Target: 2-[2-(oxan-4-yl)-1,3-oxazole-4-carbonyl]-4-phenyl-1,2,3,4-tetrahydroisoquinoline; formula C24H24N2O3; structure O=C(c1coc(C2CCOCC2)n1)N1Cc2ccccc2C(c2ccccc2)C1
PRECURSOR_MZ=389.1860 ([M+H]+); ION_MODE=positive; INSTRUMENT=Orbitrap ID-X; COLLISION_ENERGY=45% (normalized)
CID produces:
- s > 30 %: 115.0539 / 178.0776 / 193.1009
- m 5–30 %: 91.0539 / 94.0648 / 150.0547 / 152.0703 / 165.0697 / 180.0653
- w ≤ 5 %: 96.0804 / 106.0648 / 124.0754 / 134.0597 / 162.0546 / 208.1120
